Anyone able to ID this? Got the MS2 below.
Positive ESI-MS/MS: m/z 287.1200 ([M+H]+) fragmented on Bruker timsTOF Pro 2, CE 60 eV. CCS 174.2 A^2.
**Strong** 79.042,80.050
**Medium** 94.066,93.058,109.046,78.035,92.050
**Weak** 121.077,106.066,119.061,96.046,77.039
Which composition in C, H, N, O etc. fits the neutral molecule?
C16H15FN2O2
What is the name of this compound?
2-(4-fluorophenyl)-4-(pyridine-4-carbonyl)morpholine
Elucidated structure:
O=C(c1ccncc1)N1CCOC(c2ccc(F)cc2)C1
